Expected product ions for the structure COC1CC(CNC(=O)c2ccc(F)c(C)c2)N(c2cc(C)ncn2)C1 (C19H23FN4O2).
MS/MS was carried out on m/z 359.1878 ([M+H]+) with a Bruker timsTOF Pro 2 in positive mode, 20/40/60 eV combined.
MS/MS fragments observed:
359.190 / 100.0%
137.041 / 50.1%
174.104 / 20.2%
109.046 / 19.9%
206.130 / 15.5%
134.072 / 11.1%
327.164 / 4.0%
